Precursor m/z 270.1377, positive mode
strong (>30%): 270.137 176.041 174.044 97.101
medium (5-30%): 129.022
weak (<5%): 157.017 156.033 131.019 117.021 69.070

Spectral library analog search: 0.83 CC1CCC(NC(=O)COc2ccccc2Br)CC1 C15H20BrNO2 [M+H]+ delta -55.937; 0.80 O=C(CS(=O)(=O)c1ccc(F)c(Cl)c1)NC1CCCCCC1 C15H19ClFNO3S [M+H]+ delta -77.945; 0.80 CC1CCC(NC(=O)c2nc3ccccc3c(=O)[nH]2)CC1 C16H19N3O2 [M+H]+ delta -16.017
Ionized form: [M+H]+
Assigned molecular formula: C13H20ClN3O
How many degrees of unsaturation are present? 5
2D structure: Cc1c(Cl)cnn1CC(=O)NC1CCCCC1C
Which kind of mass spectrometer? Bruker timsTOF Pro 2
CE: 20 eV
Collision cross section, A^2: 166.3
